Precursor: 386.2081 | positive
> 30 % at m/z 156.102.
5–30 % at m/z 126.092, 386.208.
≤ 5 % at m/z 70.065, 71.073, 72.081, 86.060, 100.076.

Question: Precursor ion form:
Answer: [M+H]+
Question: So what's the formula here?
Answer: C21H27N3O4
Question: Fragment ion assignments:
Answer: 156.102 C8H14NO2+; 126.092 C7H12NO+; 86.060 C4H8NO+
Question: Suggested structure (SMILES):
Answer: O=C(CN1CCOC2(CCOC2)C1)N1c2ccccc2NC(=O)C12CCCC2
Question: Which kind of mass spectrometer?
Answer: Bruker timsTOF Pro 2
Question: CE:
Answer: stepped 20/40/60 eV
Question: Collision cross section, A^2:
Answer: 195.6
